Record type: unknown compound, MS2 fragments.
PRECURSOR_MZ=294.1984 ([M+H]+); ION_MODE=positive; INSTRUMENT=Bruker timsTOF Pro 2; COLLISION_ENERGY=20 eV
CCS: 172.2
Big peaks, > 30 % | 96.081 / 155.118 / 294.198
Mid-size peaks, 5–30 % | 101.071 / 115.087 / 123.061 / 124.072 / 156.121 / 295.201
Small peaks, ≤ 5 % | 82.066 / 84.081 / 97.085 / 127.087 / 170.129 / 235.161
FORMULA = C16H24FN3O
SMILES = C1(NCc2ccc(F)c(C)c2)CCN(CC(=O)NC)CC1
